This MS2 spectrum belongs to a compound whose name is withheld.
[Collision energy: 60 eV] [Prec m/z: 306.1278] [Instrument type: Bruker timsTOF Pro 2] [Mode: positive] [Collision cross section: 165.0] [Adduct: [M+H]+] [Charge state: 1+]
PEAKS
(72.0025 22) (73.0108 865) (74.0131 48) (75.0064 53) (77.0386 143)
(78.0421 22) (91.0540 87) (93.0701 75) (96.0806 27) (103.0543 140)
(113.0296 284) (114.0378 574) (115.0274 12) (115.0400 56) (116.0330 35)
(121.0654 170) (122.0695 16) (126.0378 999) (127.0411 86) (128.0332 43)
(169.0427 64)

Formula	C15H19N3O2S
Rdbe	8
Smiles	Cc1cnc(CCNC(=O)NCCc2ccc(O)cc2)s1
Name	1-[2-(4-hydroxyphenyl)ethyl]-3-[2-(5-methyl-1,3-thiazol-2-yl)ethyl]urea
